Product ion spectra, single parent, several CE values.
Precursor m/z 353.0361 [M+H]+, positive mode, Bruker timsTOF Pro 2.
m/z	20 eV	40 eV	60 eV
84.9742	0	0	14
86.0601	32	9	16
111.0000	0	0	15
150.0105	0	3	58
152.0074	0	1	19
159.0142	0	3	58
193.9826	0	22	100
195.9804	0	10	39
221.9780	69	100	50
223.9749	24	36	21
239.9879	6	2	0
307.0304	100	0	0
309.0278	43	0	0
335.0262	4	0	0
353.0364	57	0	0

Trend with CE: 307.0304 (C14H12ClN2O2S+) dominant early, 193.9826 (C9H5ClNS+) dominant late.
{"fragments": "307.0304 C14H12ClN2O2S+; 221.9780 C10H5ClNOS+; 193.9826 C9H5ClNS+; 159.0142 C9H5NS+; 111.0000 C6H4Cl+; 86.0601 C4H8NO+", "formula": "C15H13ClN2O4S", "smiles": "O=C(O)C1COCCN1C(=O)c1csc(-c2cccc(Cl)c2)n1", "name": "4-[2-(3-chlorophenyl)-1,3-thiazole-4-carbonyl]morpholine-3-carboxylic acid"}
